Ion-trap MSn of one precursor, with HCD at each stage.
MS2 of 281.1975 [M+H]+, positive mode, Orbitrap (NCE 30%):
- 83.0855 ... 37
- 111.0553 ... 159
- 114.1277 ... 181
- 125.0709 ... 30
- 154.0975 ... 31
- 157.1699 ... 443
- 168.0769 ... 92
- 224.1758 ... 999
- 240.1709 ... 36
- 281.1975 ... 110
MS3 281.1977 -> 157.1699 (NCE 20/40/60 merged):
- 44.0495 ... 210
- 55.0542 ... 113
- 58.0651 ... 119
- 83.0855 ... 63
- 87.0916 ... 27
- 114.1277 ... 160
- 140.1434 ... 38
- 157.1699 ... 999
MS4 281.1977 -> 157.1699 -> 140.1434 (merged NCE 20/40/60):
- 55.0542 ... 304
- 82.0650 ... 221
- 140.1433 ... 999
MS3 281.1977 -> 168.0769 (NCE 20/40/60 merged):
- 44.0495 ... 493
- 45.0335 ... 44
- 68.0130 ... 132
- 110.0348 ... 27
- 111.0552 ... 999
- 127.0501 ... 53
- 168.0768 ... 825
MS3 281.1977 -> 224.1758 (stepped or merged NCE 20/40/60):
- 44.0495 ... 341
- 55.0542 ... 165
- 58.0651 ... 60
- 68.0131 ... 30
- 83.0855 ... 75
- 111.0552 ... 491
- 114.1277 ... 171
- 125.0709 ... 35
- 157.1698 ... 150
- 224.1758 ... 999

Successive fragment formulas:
C14H25N4O2+ -(C5H4N2O2)-> C9H21N2+ -(H3N)-> C9H18N+
C14H25N4O2+ -(C7H15N)-> C7H10N3O2+
C14H25N4O2+ -(C2H3NO)-> C12H22N3O+
Suggest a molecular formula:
C14H24N4O2
Compound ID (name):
2-(4-methyl-1,2,5-oxadiazol-3-yl)-1-[4-methyl-2-(2-methylpropyl)piperazin-1-yl]ethan-1-one
Propose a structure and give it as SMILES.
Cc1nonc1CC(=O)N1CCN(C)CC1CC(C)C
